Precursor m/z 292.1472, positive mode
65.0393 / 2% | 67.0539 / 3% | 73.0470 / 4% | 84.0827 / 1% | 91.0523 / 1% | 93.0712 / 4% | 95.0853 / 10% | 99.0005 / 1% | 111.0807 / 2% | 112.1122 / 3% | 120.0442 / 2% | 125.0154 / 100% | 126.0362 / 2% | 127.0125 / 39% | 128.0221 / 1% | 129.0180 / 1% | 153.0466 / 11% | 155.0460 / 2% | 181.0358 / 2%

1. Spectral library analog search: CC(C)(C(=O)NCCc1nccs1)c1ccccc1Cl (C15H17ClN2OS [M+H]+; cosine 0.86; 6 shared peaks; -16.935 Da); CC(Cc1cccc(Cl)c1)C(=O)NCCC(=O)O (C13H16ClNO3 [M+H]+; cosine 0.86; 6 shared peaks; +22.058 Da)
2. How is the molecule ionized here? [M+H-H2O]+
3. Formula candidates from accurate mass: C17H24ClNO2 (+3.0 ppm), C15H20F5N (-3.6 ppm), C23H19N (-4.1 ppm), C10H18F3N7O (-6.5 ppm), C10H20F5N3O2 (+9.4 ppm); 27 CHNOPSFCl formulas within 10 ppm
4. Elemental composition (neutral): C17H24ClNO2
5. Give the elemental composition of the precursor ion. C17H23ClNO+
6. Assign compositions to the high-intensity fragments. 153.0466 C9H10Cl+, 125.0154 C7H6Cl+, 112.1122 C7H14N+, 95.0853 C7H11+, 93.0712 C7H9+, 67.0539 C5H7+
7. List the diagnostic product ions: 125.0154 = chlorobenzyl
8. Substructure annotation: amide, alcohol, benzene ring, aryl chloride
9. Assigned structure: CC(Cc1cccc(Cl)c1)C(=O)NCC1(CCO)CCC1
10. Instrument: Bruker timsTOF Pro 2
11. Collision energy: 40 eV
12. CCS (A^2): 164.3
